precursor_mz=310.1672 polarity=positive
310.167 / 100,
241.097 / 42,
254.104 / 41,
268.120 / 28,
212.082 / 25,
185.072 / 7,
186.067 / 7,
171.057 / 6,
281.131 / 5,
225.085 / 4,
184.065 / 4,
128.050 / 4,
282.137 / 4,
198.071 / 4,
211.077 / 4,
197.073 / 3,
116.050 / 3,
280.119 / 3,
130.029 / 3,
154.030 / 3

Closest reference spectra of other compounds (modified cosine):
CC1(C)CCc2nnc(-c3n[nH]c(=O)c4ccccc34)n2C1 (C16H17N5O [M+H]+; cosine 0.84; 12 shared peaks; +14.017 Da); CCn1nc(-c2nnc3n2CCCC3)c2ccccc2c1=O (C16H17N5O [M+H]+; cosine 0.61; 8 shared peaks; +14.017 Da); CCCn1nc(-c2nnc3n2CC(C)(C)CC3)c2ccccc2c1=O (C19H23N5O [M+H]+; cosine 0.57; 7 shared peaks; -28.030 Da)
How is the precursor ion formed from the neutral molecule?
[M+H]+
Candidate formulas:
C15H24N3O2P (-2.2 ppm), C16H24ClN3O (-2.8 ppm), C17H19N5O (+3.1 ppm), C17H27NS2 (+4.6 ppm), C16H23NO5 (+7.4 ppm); 20 CHNOPSFCl formulas within 10 ppm
Identify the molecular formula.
C17H19N5O
Label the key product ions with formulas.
282.137 C15H16N5O+, 281.131 C15H15N5O+, 268.120 C14H14N5O+, 254.104 C13H12N5O+, 241.097 C12H11N5O+
Which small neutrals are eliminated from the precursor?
C2H4 (ethylene) to 282.137
Contained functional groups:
benzene ring
Canonical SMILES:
Cn1nc(-c2nnc3n2CC(C)(C)CC3)c2ccccc2c1=O
Compound:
4-{6,6-dimethyl-5H,6H,7H,8H-[1,2,4]triazolo[4,3-a]pyridin-3-yl}-2-methyl-1,2-dihydrophthalazin-1-one
Which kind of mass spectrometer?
Bruker timsTOF Pro 2
Energy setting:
40 eV
Collision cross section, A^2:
174.8
